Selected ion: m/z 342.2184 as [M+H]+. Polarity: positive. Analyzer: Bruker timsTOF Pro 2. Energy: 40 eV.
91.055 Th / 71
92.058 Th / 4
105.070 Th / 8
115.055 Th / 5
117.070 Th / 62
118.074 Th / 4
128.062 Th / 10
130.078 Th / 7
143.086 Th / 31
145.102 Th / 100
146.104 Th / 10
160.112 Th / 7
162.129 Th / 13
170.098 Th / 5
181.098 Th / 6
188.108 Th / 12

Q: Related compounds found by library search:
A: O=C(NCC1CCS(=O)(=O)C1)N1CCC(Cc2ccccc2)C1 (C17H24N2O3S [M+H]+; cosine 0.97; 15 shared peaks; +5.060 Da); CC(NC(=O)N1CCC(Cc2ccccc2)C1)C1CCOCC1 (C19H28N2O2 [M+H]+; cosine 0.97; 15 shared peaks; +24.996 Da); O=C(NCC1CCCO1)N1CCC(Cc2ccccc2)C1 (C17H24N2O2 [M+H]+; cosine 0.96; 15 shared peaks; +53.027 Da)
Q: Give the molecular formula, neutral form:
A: C20H27N3O2
Q: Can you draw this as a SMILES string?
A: c1ccc(CC2CCN(C(=O)NCC3CC(=O)N(C4CC4)C3)C2)cc1
Q: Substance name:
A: 3-benzyl-N-[(1-cyclopropyl-5-oxopyrrolidin-3-yl)methyl]pyrrolidine-1-carboxamide
